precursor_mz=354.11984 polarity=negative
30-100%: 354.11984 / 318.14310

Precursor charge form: [M+Cl]-. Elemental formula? C14H20F3N3O2. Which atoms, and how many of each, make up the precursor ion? C14H20ClF3N3O2-. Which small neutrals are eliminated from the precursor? ClH (hydrogen chloride) to 318.14310. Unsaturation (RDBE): 5. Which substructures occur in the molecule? amide; pyrazole; trifluoromethyl. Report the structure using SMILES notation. CC1(C)CC(NC(=O)Cn2ccc(C(F)(F)F)n2)C(C)(C)O1. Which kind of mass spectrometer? Orbitrap ID-X. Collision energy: NCE 15%.
